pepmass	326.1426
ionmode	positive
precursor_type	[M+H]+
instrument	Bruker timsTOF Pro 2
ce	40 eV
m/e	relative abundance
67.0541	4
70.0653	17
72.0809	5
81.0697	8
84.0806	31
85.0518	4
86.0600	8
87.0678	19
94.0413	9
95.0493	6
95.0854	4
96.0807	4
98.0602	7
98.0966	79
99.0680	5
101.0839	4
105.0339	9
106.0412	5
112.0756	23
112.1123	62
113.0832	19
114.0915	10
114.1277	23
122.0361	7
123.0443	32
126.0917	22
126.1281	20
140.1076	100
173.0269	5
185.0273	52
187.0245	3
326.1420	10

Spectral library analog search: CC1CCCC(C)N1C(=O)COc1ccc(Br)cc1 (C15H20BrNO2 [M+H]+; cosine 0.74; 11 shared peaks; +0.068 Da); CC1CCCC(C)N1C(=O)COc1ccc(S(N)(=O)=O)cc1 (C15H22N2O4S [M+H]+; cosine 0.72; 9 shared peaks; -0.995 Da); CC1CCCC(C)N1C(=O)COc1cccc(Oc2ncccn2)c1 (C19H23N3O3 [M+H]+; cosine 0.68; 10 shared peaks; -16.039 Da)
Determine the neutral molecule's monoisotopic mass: 325.1348
Based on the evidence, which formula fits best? C16H23NO4S
What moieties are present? amide, sulfone, benzene ring, long alkyl chain
Enter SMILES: CS(=O)(=O)c1cccc(OCC(=O)N2CCCCCCC2)c1
What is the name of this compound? 1-(azocan-1-yl)-2-(3-methanesulfonylphenoxy)ethan-1-one
